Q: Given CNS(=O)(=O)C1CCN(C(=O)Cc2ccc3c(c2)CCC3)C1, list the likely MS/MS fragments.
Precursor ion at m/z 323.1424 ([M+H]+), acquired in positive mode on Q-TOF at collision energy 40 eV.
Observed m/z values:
70.066,8 <C4H8N+>;
91.055,8 <C7H7+>;
116.062,4 <C9H8+>;
129.070,3 <C10H9+>;
131.086,100 <C10H11+>;
134.027,6 <C4H8NO2S+>;
165.069,21 <C5H13N2O2S+>
Ion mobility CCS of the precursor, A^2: 178.0
